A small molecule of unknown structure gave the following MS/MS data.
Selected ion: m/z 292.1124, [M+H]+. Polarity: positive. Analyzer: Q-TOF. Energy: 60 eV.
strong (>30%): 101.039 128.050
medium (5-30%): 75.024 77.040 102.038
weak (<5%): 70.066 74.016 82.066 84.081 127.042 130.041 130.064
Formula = C14H17N3O2S
Groups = primary amine; sulfonamide; benzene ring; pyridine; pyrrolidine
Smiles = NCC1CCCN1S(=O)(=O)c1cccc2ncccc12
